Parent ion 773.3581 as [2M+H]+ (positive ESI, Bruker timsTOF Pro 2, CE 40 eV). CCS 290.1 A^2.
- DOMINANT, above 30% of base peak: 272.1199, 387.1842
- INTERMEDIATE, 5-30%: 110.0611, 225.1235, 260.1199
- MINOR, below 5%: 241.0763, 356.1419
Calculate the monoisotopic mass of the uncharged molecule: 386.1754. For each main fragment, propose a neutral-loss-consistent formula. 272.1199 C15H15FN3O+; 260.1199 C14H15FN3O+; 225.1235 C11H17N2O3+. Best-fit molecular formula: C20H23FN4O3. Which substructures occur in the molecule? amide; lactam; benzene ring; pyrazole; aryl fluoride. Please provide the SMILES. N1(C)C(=O)CC(CNC(=O)C2CCCO2)C1c1cnn(-c2ccc(F)cc2)c1.
